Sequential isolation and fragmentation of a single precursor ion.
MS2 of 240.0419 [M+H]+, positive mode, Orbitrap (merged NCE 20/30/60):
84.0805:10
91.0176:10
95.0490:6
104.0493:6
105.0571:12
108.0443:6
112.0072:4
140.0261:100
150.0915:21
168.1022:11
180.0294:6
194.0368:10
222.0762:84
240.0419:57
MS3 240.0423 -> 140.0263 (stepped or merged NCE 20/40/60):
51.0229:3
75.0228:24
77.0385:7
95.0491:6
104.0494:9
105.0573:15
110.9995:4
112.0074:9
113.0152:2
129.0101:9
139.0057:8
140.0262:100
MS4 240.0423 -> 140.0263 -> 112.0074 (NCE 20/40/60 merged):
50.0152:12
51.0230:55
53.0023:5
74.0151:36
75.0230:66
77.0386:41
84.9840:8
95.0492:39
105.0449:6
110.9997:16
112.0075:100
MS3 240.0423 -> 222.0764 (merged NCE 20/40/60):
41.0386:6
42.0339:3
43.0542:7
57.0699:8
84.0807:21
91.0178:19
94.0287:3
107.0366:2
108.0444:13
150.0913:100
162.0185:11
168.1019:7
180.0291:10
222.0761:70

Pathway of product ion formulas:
C11H11ClNO3+ -(C4H4O3)-> C7H7ClN+ -(CH2N)-> C6H5Cl+
Provide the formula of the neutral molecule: C11H10ClNO3
What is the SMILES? O=C(O)C1CC(=O)N(c2cccc(Cl)c2)C1
